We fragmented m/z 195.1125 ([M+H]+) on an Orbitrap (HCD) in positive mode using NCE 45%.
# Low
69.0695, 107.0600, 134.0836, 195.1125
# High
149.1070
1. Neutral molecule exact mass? 194.1055
2. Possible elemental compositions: C10H14N2O2 (-1.6 ppm), C5H15ClN6 (+2.8 ppm)
3. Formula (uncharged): C10H14N2O2
4. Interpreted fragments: 149.1070 C9H13N2+
5. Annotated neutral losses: CH2O2 (formic acid (or H2O + CO)) to 149.1070
6. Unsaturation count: 5
7. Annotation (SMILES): CC1CCCn2c(CC(=O)O)cnc21
